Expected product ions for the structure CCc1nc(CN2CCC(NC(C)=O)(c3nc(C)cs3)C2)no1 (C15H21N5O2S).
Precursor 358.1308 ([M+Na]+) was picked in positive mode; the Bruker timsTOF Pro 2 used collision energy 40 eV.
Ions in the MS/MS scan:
dominant [> 30 %]: 179.064 | intermediate [5–30 %]: 167.064 138.037 100.022 | minor [≤ 5 %]: 181.059 152.057 152.051
Ion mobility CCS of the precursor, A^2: 184.9
